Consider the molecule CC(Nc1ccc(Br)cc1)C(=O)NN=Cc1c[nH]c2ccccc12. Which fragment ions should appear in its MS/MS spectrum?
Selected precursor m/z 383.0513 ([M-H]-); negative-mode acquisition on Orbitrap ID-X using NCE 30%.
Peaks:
Major [>30%]:
141.045; 143.060
Moderate [5-30%]:
41.998; 158.071; 240.996; 383.049
Minor [<5%]:
78.918; 116.049; 169.959; 265.992; 297.001
